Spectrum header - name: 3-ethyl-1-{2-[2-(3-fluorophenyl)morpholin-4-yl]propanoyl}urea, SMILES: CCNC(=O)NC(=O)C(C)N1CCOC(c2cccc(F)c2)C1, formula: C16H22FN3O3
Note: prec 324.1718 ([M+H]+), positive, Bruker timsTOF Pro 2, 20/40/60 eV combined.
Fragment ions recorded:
tall (above 30% of base peak): 279.115 [C14H16FN2O3+]	208.114 [C12H15FNO+]. medium (5-30%): 253.136 [C13H18FN2O2+]	251.120 [C13H16FN2O2+]	181.091 [C10H12FNO+]	164.088 [C10H11FN+]	150.072 [C9H9FN+]	148.057 [C9H7FN+]	146.042 [C9H5FN+]. short (below 5%): 164.051 [C9H7FNO+]	135.048 [C8H6FN+]	109.045 [C7H6F+].
